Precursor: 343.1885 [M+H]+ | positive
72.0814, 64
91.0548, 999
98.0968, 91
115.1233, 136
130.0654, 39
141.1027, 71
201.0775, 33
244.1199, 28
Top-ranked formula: C17H22N6O2
SMILES: c1ccccc1Cn1cc(NC(=O)N2CCNC(=O)C2C(C)C)nn1
Instrument: Bruker timsTOF Pro 2
Which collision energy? 40 eV
CCS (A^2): 188.3
